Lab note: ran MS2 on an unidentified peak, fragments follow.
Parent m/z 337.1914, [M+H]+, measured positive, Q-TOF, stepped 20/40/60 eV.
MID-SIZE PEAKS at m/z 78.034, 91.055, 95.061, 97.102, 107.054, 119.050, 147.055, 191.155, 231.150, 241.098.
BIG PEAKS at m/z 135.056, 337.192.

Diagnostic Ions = 91.055 = benzyl/tropylium
Formula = C21H24N2O2
Groups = amide; benzene ring; pyridine
Smiles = O=C(C1Cc2ccccc2O1)N(CC1CCCCC1)c1ccccn1
Name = N-(cyclohexylmethyl)-N-(pyridin-2-yl)-2,3-dihydro-1-benzofuran-2-carboxamide
